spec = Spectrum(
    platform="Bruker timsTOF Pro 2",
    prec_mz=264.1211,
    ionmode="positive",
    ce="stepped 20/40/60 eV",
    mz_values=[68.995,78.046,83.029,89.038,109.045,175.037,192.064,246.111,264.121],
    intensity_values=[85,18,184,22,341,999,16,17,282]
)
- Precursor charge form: [M+H]+
- Determine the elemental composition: C12H16F3NO2
- SMILES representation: CCC(CO)NCc1cccc(OC(F)(F)F)c1
